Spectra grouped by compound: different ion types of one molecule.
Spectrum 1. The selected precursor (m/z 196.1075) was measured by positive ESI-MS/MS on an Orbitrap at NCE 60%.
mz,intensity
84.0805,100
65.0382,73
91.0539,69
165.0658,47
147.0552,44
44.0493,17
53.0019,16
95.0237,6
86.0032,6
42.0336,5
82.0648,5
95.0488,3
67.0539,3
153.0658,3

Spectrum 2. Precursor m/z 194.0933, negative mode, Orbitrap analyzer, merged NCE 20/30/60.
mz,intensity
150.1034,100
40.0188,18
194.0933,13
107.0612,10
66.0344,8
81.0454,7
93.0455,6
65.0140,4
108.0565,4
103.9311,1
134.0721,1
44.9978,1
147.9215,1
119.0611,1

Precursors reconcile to 195.1002 from 196.1075 as [M+H]+; 195.1006 from 194.0933 as [M-H]-.
{"formula": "C9H13N3O2", "fragments": "from the [M+H]+ precursor, 165.0658 C8H9N2O2+; 147.0552 C8H7N2O+; 84.0805 C5H10N+; 65.0382 C5H5+; 44.0493 C2H6N+", "smiles": "CN1CCCC1c1cc(C(=O)O)n[nH]1", "name": "5-(1-methylpyrrolidin-2-yl)-1H-pyrazole-3-carboxylic acid"}
